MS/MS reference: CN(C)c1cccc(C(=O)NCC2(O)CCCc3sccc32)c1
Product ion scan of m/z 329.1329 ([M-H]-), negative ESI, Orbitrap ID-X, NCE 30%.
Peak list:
**tall (> 30 %)** 219.1131, 309.1059, 311.1211, 329.1323
**medium (5–30 %)** 137.0601, 151.0217
